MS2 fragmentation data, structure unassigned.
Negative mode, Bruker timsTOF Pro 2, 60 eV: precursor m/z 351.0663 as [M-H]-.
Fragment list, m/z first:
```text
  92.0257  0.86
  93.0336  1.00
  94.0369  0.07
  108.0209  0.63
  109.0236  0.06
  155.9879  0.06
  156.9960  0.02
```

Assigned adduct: [M-H]-. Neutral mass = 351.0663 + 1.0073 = 352.0736 Da.
Of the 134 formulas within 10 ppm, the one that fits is C15H16N2O6S (+1.9 ppm, RDBE 9).
Fragments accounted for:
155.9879 C6H4O3S-, loss of C9H11N2O3
93.0336 C6H5O-, loss of C9H10N2O5S
92.0257 C6H4O-, loss of C9H11N2O5S
These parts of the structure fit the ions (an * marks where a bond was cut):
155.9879 *Oc1ccc(S(*)(=O)=O)cc1
93.0336 *Oc1ccc(*)cc1
92.0257 *Oc1ccc(*)cc1
Assigned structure C(=O)(O)COc1ccc(S(=O)(=O)Nc2c(C)noc2C2CC2)cc1; molecular formula C15H16N2O6S.
